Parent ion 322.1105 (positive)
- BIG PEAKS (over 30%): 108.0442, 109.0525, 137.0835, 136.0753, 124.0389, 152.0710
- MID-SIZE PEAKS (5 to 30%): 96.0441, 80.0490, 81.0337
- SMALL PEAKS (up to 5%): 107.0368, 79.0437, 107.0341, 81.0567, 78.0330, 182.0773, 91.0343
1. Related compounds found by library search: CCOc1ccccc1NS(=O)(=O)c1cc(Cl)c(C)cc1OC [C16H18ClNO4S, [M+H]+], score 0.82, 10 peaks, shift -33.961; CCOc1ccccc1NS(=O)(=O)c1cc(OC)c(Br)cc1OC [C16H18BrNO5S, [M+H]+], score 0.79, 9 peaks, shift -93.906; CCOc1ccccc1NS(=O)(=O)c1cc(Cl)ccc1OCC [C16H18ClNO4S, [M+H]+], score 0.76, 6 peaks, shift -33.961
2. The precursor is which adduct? [M+H]+
3. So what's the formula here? C16H19NO4S
4. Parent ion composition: C16H20NO4S+
5. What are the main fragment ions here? 137.0835 C8H11NO+, 136.0753 C8H10NO+, 109.0525 C6H7NO+, 108.0442 C6H6NO+, 80.0490 C5H6N+
6. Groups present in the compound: methoxy, aniline nitrogen, sulfonamide, benzene ring
7. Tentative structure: CCOc1ccc(NS(=O)(=O)c2cc(C)ccc2OC)cc1
8. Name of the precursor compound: N-(4-ethoxyphenyl)-2-methoxy-5-methylbenzene-1-sulfonamide
9. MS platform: Bruker timsTOF Pro 2
10. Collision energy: 40 eV
11. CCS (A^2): 174.6
